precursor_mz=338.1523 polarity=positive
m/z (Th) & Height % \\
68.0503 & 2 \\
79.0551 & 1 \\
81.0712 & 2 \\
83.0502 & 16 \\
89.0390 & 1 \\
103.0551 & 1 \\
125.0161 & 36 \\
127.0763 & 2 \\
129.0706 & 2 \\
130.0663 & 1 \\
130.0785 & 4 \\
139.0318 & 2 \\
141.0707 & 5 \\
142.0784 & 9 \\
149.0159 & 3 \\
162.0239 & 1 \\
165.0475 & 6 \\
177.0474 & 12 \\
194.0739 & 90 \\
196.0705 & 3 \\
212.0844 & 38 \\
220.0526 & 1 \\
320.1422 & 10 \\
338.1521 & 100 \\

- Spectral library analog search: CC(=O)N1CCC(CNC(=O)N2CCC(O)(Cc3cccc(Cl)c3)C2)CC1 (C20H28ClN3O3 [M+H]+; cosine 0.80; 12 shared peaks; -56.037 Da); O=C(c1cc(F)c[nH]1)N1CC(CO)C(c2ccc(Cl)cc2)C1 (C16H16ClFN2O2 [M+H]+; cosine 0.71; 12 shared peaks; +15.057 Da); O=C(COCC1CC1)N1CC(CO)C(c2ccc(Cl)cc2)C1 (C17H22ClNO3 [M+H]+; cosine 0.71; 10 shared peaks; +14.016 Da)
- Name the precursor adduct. [M+H]+
- State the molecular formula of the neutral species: C18H24ClNO3
- Major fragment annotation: 212.0844 C11H15ClNO+; 194.0739 C11H13ClN+; 125.0161 C7H6Cl+
- Elucidated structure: O=C(CC1CCOCC1)N1CCC(O)(Cc2cccc(Cl)c2)C1
- Instrument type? Bruker timsTOF Pro 2
- Which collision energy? 20/40/60 eV combined
- Collision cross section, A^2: 182.6
